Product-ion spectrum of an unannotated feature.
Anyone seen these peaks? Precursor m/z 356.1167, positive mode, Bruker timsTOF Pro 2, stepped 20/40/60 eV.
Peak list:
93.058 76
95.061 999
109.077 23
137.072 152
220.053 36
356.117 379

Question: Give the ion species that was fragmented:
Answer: [M+H]+
Question: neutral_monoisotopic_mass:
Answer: 355.1088
Question: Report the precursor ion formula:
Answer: C19H19ClN3O2+
Question: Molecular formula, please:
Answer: C19H18ClN3O2
Question: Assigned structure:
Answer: Cn1cc(CCC(=O)Nc2ccc(Oc3ccccc3Cl)cc2)cn1
